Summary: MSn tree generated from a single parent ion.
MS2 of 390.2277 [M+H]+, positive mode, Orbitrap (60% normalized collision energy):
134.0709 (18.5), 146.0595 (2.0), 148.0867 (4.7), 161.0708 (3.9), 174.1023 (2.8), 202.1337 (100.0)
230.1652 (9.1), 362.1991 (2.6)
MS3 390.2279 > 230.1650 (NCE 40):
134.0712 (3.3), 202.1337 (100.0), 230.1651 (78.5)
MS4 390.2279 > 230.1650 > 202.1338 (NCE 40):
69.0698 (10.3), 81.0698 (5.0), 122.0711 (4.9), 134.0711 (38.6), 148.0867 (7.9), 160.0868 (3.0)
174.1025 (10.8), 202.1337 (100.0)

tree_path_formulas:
C23H28N5O+ -(C9H8N2O)-> C14H20N3+ -(C2H4)-> C12H16N3+
Formula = C23H27N5O
Smiles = Cc1nc2ccccc2c(=O)n1CC1CCN(c2cc(C3CCC3)ncn2)CC1
